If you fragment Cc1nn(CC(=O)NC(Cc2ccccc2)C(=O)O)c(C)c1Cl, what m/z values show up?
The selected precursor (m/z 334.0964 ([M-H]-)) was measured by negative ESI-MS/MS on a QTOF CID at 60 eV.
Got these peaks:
<moz>72.0093 91.0558 103.0554 118.0657 129.0225 147.0447 164.0718</moz>
<intensity>45 25 281 24 999 147 32</intensity>
<annotation>"C2H2NO2-" "C7H7-" "C8H7-" "C8H8N-" "C5H6ClN2-" "C9H7O2-" "C9H10NO2-"</annotation>
Collision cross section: 178.3
